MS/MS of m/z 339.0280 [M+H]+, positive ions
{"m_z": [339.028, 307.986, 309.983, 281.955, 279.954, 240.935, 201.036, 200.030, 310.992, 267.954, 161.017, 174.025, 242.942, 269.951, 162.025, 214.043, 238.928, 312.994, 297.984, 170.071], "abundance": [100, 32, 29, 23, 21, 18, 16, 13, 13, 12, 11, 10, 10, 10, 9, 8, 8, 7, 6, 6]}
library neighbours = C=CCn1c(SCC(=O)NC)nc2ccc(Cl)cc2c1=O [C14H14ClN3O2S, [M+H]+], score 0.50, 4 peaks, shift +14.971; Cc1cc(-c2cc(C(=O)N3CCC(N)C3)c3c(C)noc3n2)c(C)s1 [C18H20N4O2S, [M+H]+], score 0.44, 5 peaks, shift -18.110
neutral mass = 338.0201
formula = C13H15BrN4S
fragments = 307.986 C12H11BrN3S+; 279.954 C10H7BrN3S+; 267.954 C9H7BrN3S+; 201.036 C10H7N3S+; 161.017 C8H5N2S+
neutral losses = CH5N (methylamine) to 307.986
smiles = CNC1CCN(c2ccc(-c3ccc(Br)s3)nn2)C1
instrument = Bruker timsTOF Pro 2
collision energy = 20/40/60 eV combined
ccs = 171.0
